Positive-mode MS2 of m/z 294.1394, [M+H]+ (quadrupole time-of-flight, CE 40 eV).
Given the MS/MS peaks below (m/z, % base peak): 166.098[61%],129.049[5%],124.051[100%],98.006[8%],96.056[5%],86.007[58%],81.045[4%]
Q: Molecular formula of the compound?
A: C13H19N5OS
Q: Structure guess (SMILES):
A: CC(C)c1nn(C)cc1NC(=O)N(C)Cc1nccs1
